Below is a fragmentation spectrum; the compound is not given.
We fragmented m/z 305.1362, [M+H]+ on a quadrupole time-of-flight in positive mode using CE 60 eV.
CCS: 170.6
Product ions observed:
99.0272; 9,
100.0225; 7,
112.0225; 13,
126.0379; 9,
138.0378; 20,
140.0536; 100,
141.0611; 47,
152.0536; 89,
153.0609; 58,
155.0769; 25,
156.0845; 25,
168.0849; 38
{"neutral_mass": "304.1279", "precursor_ion": "C13H25N2O2S2+", "fragments": "168.0849 C9H14NS+; 156.0845 C8H14NS+; 155.0769 C8H13NS+; 153.0609 C8H11NS+; 152.0536 C8H10NS+; 141.0611 C7H11NS+; 140.0536 C7H10NS+; 138.0378 C7H8NS+", "formula": "C13H24N2O2S2", "rdbe": "3", "groups": "sulfonamide; thiazole", "smiles": "C(CC)CS(=O)(=O)NCCc1nc(C(C)(C)C)cs1", "name": "N-[2-(4-tert-butyl-1,3-thiazol-2-yl)ethyl]butane-1-sulfonamide"}
